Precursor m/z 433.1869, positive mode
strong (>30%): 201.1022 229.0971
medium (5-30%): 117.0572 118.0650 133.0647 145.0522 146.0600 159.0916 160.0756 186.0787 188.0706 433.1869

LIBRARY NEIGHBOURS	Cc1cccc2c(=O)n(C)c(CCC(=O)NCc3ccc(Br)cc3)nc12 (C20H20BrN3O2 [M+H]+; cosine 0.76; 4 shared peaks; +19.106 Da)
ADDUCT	[M+H]+
FORMULA	C24H24N4O4
PRECURSOR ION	C24H25N4O4+
DIAGNOSTIC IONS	159.0916 = tryptophan immonium
RDBE	15
CLASS	Organic acids and derivatives > Carboxylic acids and derivatives
SMILES	COc1ccc(-c2n[nH]c(C)c2CC(=O)NC(Cc2c[nH]c3ccccc23)C(=O)O)cc1
NAME	(2S)-3-(1H-Indol-3-YL)-2-((2-(3-(4-methoxyphenyl)-5-methyl-1H-pyrazol-4-YL)acetyl)amino)propanoic acid
INSTRUMENT	Orbitrap ID-X, MSn scans merged into one pseudo-MS2
COLLISION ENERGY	merged NCE 20/30/40/60
